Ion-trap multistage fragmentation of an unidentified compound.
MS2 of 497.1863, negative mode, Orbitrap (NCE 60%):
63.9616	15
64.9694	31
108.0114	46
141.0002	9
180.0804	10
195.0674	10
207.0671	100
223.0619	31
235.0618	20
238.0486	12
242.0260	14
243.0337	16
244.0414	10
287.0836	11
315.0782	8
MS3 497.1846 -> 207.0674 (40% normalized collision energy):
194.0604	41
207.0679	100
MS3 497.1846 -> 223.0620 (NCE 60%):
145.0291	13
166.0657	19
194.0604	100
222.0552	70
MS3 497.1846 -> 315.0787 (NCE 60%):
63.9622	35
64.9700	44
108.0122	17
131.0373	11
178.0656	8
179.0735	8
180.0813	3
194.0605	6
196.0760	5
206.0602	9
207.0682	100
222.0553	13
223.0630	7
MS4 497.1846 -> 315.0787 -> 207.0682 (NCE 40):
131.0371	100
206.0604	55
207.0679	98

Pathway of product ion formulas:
C25H29N4O5S- -(C6H18N2O2S)-> C19H11N2O3- -(C5H2NO2)-> C14H9NO-
ADDUCT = [M-H]-
FORMULA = C25H30N4O5S
SMILES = CN(C)S(=O)(=O)c1ccc(C(O)=C2C(=O)C(=O)N(CCN3CCCCC3)C2c2cccnc2)cc1
